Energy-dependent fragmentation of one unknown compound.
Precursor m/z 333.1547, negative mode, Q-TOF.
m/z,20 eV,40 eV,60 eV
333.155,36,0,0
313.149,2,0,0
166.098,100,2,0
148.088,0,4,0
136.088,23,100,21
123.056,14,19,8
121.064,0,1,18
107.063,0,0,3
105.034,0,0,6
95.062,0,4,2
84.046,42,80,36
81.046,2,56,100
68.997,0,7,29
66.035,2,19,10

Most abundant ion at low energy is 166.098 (C8H12N3O-); at high energy it is 81.046 (C4H5N2-).
{"adduct": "[M-H]-", "fragments": "166.098 C8H12N3O-; 136.088 C7H10N3-; 123.056 C6H7N2O-; 84.046 C4H6NO-; 81.046 C4H5N2-; 68.997 CF3-; 66.035 C4H4N-", "formula": "C14H21F3N4O2", "smiles": "CC(C)C(NC(=O)N1CCOC(c2ccnn2C)C1)C(F)(F)F"}
